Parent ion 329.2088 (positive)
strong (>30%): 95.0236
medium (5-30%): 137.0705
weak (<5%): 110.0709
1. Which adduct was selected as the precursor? [M+H]+
2. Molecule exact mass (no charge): 328.2012
3. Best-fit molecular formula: C17H24N6O
4. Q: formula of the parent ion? C17H25N6O+
5. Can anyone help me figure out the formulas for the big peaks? 137.0705 C7H9N2O+; 95.0236 C4H3N2O+
6. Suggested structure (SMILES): CC(C)n1cc(C(=O)N2CCC(N(C)c3cccnn3)CC2)cn1
7. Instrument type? Orbitrap ID-X
8. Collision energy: NCE 60
